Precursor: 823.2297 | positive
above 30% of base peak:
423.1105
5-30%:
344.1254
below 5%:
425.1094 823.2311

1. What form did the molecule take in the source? [2M+Na]+
2. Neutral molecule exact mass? 400.1205
3. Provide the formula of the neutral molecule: C19H20N4O4S
4. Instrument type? Bruker timsTOF Pro 2
5. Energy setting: stepped 20/40/60 eV
6. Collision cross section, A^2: 264.5
